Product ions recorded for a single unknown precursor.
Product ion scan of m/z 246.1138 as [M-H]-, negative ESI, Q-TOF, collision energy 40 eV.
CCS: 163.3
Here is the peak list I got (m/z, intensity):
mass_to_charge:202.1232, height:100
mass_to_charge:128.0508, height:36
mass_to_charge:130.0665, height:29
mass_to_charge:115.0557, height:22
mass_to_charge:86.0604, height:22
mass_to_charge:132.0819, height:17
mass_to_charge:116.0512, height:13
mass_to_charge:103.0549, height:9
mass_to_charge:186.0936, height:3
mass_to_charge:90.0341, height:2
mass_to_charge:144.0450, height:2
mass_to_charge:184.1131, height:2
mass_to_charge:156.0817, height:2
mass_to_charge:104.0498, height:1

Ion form [M-H]-; neutral M computed as 246.1138 + 1.0073 = 247.1211.
Searched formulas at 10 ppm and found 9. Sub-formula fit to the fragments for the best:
C14H17NO3 +0.9 ppm, 100%
C11H18FNO4 -3.7 ppm, 49%
C8H18N5O2P +5.1 ppm, 94%
C7H14FN7O2 +7.2 ppm, 99%
C12H14FN5 -9.1 ppm, 61%
Peak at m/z 184.1131: consistent with C13H14N- from C14H17NO3, impossible for C7H14FN7O2.
The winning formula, C14H17NO3, shows a +0.9 ppm deviation and RDBE 7.
Fragment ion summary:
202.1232 C13H16NO-, loss of carbon dioxide (CO2)
132.0819 C9H10N-, loss of C5H6O3
130.0665 C9H8N-, loss of C5H8O3
128.0508 C9H6N-, loss of C5H10O3
116.0512 C8H6N-, loss of C6H10O3
115.0557 C9H7-, loss of C5H9NO3
86.0604 C4H8NO-, loss of C10H8O2
Here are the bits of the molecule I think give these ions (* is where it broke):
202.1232 *c1cccc2c1CCCN2C(=O)C(C)C
132.0819 *c1cccc2c1CCCN2*
130.0665 *c1cccc2c1CCCN2*
128.0508 *c1cccc2c1CCCN2*
The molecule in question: 1-(2-methylpropanoyl)-1,2,3,4-tetrahydroquinoline-5-carboxylic acid (C14H17NO3), SMILES c1ccc2c(c1C(=O)O)CCCN2C(=O)C(C)C.
